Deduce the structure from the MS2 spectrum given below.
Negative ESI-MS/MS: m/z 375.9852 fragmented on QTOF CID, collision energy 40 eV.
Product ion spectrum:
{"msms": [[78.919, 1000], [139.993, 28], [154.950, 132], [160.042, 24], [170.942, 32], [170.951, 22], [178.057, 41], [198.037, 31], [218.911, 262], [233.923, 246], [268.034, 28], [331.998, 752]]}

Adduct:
[M-H]-
Neutral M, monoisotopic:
376.9933
Molecular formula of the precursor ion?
C13H15BrNO5S-
Dominant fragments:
331.998 C12H15BrNO3S-; 218.911 C6H4BrO2S-; 78.919 Br-
Give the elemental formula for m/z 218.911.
C6H4BrO2S-
Parent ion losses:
CO2 (carbon dioxide) to 331.998
Any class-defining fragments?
78.919 = bromide
What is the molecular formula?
C13H16BrNO5S
What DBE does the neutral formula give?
6
What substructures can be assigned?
carboxylic acid; sulfonamide; benzene ring; aryl bromide
Deduced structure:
c1cc(S(=O)(=O)NCC2CCCOC2)c(Br)cc1C(=O)O
Compound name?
3-bromo-4-{[(oxan-3-yl)methyl]sulfamoyl}benzoic acid
